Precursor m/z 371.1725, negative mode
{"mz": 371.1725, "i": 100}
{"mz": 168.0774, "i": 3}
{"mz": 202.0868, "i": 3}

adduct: [M-H]-
neutral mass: 372.1798
formula: C19H24N4O4
fragments: 168.0774 C7H10N3O2-
smiles: Cn1c(CNC(=O)C(NC(=O)c2ccccc2)C(C)C)cc(=O)n(C)c1=O
instrument: Orbitrap ID-X
collision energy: 20% (normalized)
